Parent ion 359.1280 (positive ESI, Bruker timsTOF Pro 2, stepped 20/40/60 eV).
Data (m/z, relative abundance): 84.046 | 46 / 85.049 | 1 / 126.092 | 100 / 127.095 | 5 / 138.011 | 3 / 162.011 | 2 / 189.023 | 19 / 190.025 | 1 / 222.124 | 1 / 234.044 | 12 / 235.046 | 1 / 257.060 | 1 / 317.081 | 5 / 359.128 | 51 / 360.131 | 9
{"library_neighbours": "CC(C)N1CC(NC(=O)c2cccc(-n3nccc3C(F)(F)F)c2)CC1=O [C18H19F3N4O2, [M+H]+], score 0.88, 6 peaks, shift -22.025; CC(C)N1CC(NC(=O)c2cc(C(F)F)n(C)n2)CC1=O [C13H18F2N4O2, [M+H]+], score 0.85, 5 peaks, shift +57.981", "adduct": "[M+H]+", "candidate_formulas": "C15H19F5O4 (+1.0 ppm), C11H19ClN10S (+1.1 ppm), C18H19ClN4O2 (+3.0 ppm), C14H25Cl2FN2O3 (-5.3 ppm), C23H19ClN2 (-8.2 ppm); 96 CHNOPSFCl formulas within 10 ppm", "formula": "C18H19ClN4O2", "precursor_ion": "C18H20ClN4O2+", "fragments": "189.023 C10H6ClN2+; 126.092 C7H12NO+; 84.046 C4H6NO+", "smiles": "O=C(NC1CC(=O)N(C(C)C)C1)c1ccnc(-c2ccc(Cl)cc2)n1", "name": "2-(4-chlorophenyl)-N-[5-oxo-1-(propan-2-yl)pyrrolidin-3-yl]pyrimidine-4-carboxamide"}
